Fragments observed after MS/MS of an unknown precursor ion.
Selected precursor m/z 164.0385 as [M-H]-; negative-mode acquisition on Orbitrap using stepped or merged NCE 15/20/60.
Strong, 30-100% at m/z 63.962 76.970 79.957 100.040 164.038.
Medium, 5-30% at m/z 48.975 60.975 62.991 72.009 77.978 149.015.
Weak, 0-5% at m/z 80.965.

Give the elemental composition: C5H11NO3S
What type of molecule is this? Carboxylic acids and derivatives / Amino acids, peptides, and analogues
Any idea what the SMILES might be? C(N)(CC[S+](C)[O-])C(=O)O
